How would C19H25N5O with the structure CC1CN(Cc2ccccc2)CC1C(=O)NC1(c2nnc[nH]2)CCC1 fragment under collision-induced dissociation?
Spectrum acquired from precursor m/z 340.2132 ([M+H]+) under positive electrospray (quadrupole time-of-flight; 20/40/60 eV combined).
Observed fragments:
+++ above 30% of base peak: 340.2139	91.0544	202.1235
++ 5-30%: 122.0717	83.0491
+ below 5%: 190.0670	201.1393	174.1285	219.1490
